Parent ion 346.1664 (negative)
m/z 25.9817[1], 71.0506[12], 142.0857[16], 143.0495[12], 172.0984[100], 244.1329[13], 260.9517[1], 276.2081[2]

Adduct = [M-H]-
Candidate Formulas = C19H25NO5 (+1.2 ppm), C12H22F5N5O (-2.2 ppm), C17H30FNOS2 (-4.6 ppm); 41 CHNOPSFCl formulas within 10 ppm
Formula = C19H25NO5
Fragments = 244.1329 C15H18NO2-, 172.0984 C8H14NO3-, 142.0857 C7H12NO2-
Smiles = O=C(O)CCN(C(=O)CC1OCCc2ccccc21)C1CCOCC1
Instrument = Bruker timsTOF Pro 2
Collision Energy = 40 eV
Ccs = 194.5
